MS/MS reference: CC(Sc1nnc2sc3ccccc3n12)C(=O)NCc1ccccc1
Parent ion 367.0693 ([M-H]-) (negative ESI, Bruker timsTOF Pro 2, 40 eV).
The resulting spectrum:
- +++ (over 30%): 174.0130
- ++ (5 to 30%): 148.0101, 188.0168, 205.9850, 276.0149
